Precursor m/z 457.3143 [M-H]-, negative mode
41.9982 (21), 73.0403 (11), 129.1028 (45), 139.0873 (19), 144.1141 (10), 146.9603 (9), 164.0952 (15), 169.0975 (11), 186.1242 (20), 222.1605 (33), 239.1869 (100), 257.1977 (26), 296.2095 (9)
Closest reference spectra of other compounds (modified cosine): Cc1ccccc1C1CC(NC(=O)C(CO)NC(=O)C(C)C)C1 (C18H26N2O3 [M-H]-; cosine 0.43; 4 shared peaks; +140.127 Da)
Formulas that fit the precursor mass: C21H42N6O5 (-0.2 ppm), C17H38F4N10 (-0.3 ppm), C21H45ClF2N4O2 (+3.6 ppm), C24H41F3N4O (-3.6 ppm); 22 CHNOPSFCl formulas within 5 ppm
Empirical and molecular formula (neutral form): C21H42N6O5
RDB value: 4
What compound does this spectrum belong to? LSKL, Inhibitor of Thrombospondin (TSP-1)
Please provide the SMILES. CC(C)CC(N)C(=O)NC(CO)C(=O)NC(CCCCN)C(=O)NC(CC(C)C)C(N)=O
Instrument: Orbitrap ID-X
Energy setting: 60% (normalized)
